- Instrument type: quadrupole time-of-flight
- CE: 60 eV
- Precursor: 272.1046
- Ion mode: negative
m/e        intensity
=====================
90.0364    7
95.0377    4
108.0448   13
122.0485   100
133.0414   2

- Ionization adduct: [M-H]-
- Formula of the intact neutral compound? C14H15N3O3
- Assign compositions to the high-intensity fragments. 122.0485 C6H6N2O-; 108.0448 C6H6NO-; 95.0377 C5H5NO-; 90.0364 C6H4N-
- Present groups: amide; methoxy; pyridine
- Propose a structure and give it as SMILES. COc1ccc(C)nc1NC(=O)c1ccc(C)[nH]c1=O
- Title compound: N-(3-methoxy-6-methylpyridin-2-yl)-6-methyl-2-oxo-1,2-dihydropyridine-3-carboxamide
